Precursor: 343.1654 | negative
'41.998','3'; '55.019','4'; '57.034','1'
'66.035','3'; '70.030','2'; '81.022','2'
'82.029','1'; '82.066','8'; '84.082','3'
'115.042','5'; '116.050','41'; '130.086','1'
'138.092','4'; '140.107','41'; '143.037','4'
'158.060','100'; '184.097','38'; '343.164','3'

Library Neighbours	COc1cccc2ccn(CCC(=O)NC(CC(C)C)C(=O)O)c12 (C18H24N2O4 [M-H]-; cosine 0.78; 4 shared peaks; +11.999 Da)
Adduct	[M-H]-
Neutral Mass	344.1736
Formula	C19H24N2O4
Precursor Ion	C19H23N2O4-
Fragments	184.097 C9H14NO3-; 158.060 C10H8NO-; 140.107 C8H14NO-; 116.050 C8H6N-; 82.066 C5H8N-
Class	Carboxylic acids and derivatives / Amino acids, peptides, and analogues
Groups	carboxylic acid, amide, ketone, benzene ring, indole
Smiles	CC(=O)c1cn(CCC(=O)NC(CC(C)C)C(=O)O)c2ccccc12
Instrument	Orbitrap ID-X, MSn scans merged into one pseudo-MS2
Collision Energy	NCE 15/20/40/60 merged
